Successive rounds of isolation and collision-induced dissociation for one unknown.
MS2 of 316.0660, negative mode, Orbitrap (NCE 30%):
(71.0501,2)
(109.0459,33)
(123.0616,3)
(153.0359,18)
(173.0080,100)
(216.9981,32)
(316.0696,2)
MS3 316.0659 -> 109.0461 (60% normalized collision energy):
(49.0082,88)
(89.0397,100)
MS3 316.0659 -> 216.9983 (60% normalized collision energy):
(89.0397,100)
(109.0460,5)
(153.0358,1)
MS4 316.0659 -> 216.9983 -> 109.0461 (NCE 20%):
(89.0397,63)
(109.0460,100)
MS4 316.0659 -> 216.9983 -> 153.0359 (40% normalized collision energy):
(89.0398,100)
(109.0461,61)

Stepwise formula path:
C13H15FNO5S- -(C6H9NO5S)-> C7H6F-
C13H15FNO5S- -(C5H9NO)-> C8H6FO4S- -(CO4S)-> C7H6F-
C13H15FNO5S- -(C5H9NO)-> C8H6FO4S- -(O2S)-> C8H6FO2-
1. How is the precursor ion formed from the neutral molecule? [M-H]-
2. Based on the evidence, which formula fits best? C13H16FNO5S
3. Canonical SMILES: CCC1(O)CN(S(=O)(=O)c2cc(C(=O)O)cc(F)c2C)C1
4. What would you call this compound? 3-[(3-ethyl-3-hydroxyazetidin-1-yl)sulfonyl]-5-fluoro-4-methylbenzoic acid
